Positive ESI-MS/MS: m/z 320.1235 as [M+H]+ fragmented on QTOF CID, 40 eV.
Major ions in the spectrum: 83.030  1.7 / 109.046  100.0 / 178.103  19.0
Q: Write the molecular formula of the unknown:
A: C16H18FN3OS
Q: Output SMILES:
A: Cc1cnc(NC(=O)C2CCCN2Cc2ccc(F)cc2)s1
